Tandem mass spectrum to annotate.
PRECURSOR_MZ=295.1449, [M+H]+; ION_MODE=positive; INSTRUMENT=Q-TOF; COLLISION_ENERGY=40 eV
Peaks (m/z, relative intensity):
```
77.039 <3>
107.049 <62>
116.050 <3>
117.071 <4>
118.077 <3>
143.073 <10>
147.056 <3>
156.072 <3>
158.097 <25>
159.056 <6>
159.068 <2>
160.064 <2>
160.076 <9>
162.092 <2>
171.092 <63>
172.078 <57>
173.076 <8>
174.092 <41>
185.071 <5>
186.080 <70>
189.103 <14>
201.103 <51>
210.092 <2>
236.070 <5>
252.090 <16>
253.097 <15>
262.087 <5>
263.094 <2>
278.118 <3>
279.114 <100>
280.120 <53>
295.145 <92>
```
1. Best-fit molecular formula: C18H18N2O2
2. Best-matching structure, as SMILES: c12ccc(C(C)C)cc1c(=O)[nH]c(Cc1ccc(O)cc1)n2
